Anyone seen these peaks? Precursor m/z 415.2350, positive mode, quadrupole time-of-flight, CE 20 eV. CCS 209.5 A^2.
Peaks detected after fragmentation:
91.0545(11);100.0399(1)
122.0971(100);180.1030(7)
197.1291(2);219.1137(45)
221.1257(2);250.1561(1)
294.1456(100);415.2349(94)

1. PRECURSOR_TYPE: [M+H]+
2. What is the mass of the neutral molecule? 414.2267
3. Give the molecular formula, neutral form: C22H30N4O4
4. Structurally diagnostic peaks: 91.0545 = benzyl/tropylium
5. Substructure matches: amide; imide; urea; benzene ring
6. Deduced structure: CN(Cc1ccccc1)C(=O)NCCC(=O)NC1CCC(N2C(=O)CCC2=O)CC1
